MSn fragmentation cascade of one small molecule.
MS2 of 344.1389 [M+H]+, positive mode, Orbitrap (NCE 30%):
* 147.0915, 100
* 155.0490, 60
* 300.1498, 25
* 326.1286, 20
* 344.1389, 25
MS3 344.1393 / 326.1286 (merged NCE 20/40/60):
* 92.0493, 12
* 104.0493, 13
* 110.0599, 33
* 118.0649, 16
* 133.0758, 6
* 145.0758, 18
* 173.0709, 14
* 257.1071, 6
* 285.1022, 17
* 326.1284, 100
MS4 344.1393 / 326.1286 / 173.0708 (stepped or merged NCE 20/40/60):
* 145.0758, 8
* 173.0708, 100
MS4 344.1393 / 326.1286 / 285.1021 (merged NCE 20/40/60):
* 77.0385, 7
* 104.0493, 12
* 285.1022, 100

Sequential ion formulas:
C21H18N3O2+, minus H2O gives C21H16N3O+, minus C11H7N gives C10H9N2O+
C21H18N3O2+, minus H2O gives C21H16N3O+, minus C2H3N gives C19H13N2O+
formula	C21H17N3O2
smiles	Cc1nc2cccc(C)n2c(=O)c1NC(=O)c1ccc2ccccc2c1
